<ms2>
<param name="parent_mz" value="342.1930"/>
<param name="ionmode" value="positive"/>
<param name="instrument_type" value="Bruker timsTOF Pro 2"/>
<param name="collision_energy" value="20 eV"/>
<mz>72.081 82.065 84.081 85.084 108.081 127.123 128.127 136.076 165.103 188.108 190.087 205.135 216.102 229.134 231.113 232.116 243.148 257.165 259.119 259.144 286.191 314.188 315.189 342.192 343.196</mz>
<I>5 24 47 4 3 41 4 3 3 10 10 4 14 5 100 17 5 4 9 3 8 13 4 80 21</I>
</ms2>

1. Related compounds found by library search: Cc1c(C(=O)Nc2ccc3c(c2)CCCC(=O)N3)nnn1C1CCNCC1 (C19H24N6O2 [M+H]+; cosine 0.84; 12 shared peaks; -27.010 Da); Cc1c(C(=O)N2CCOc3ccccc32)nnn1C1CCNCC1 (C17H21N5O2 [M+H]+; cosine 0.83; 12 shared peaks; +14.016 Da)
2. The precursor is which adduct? [M+H]+
3. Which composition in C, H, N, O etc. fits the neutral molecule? C18H23N5O2
4. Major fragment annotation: 259.119 C13H15N4O2+, 108.081 C7H10N+, 84.081 C5H10N+, 82.065 C5H8N+, 72.081 C4H10N+
5. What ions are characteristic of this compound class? 84.081 = tetrahydropyridinium (piperidine type)
6. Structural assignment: c1cc(NC(=O)c2nnn(C3CCNCC3)c2C)cc2c1OCCC2
